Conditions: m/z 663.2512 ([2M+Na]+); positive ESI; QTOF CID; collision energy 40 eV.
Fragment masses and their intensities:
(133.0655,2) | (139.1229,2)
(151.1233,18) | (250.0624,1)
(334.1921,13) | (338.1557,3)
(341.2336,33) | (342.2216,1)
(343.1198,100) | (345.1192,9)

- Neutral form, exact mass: 320.1307
- Precursor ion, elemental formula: C30H40N8NaO4S2+
- Assign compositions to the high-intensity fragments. 343.1198 C15H20N4NaO2S+
- Which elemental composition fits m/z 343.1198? C15H20N4NaO2S+
- What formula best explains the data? C15H20N4O2S
- What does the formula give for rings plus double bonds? 8
- Predicted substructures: amide, thioether, pyrazole
- Canonical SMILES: O=C(NCC1CC1)C1CSCN1C(=O)c1cc(C2CC2)[nH]n1
- State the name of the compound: 3-(5-cyclopropyl-1H-pyrazole-3-carbonyl)-N-(cyclopropylmethyl)-1,3-thiazolidine-4-carboxamide
